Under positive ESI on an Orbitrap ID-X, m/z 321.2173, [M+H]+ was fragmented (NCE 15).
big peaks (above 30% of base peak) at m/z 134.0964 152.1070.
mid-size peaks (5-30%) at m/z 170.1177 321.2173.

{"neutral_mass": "320.2100", "formula": "C18H28N2O3", "fragments": "170.1177 C9H16NO2+; 152.1070 C9H14NO+; 134.0964 C9H12N+", "name": "Dap-NE", "smiles": "COC(C1CCCN1)C(C)C(=O)NC(C)C(O)c1ccccc1"}
